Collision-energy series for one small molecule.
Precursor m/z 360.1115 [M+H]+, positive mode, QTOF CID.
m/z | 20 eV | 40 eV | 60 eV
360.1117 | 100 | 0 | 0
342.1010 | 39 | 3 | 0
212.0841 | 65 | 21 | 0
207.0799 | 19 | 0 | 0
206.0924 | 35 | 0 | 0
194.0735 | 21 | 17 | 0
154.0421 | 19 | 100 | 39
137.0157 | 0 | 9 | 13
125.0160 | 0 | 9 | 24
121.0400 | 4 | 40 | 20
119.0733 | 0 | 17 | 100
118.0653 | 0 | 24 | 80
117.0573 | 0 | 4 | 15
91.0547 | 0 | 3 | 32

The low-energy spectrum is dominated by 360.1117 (C18H19ClN3O3+), the high-energy spectrum by 119.0733 (C8H9N+).
Fragments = 342.1010 C18H17ClN3O2+; 212.0841 C11H15ClNO+; 206.0924 C10H12N3O2+; 194.0735 C11H13ClN+; 154.0421 C8H9ClN+; 137.0157 C8H6Cl+; 125.0160 C7H6Cl+; 121.0400 C6H5N2O+
Formula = C18H18ClN3O3
Smiles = Cc1onc(CC(=O)N2CC(c3ccccc3Cl)OCC2C)c1C#N
